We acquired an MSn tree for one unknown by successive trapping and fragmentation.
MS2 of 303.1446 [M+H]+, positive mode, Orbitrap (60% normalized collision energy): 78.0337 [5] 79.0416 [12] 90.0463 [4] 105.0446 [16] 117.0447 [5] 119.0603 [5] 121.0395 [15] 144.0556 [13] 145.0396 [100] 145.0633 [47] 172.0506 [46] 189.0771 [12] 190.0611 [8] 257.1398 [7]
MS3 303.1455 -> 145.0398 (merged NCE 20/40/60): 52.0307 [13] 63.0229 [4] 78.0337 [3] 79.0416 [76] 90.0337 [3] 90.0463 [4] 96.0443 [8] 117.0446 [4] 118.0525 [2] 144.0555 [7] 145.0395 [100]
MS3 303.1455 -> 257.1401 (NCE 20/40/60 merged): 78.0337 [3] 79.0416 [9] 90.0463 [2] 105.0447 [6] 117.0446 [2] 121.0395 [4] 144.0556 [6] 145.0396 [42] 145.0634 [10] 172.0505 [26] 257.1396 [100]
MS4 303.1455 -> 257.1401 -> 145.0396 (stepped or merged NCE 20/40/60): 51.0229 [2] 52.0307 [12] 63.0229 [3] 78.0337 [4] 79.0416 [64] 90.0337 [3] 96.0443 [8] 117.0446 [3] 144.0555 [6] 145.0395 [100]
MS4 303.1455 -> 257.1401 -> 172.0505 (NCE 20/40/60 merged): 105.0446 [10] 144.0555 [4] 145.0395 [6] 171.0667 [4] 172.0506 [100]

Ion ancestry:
C15H19N4O3+ -(CH2O2)-> C14H17N4O+ -(C5H11N)-> C9H6N3O+
Formula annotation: C15H18N4O3. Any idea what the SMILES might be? CCC(C)C(NC(=O)c1cnn(-c2cccnc2)c1)C(=O)O. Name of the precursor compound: (2S,3S)-3-methyl-2-{[1-(pyridin-3-yl)-1H-pyrazol-4-yl]formamido}pentanoic acid.
